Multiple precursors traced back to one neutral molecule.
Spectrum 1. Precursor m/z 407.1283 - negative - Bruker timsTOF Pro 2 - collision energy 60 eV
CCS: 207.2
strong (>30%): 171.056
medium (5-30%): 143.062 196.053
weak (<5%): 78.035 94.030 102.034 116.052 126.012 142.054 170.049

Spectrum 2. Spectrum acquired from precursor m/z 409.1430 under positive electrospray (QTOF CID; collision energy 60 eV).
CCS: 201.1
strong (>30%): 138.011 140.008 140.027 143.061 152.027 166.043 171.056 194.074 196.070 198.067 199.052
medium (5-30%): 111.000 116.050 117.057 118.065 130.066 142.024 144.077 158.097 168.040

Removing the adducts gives 408.1356 from 407.1283 as [M-H]-, 408.1357 from 409.1430 as [M+H]+.
{"formula": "C22H21ClN4O2", "fragments": "from the [M-H]- precursor, 171.056 C10H7N2O-; 143.062 C9H7N2-; 142.054 C9H6N2-; 102.034 C7H4N-", "smiles": "c1(Cl)ccccc1N1CCCC(NC(=O)c2ccc(-c3ccncc3)[nH]c2=O)C1"}
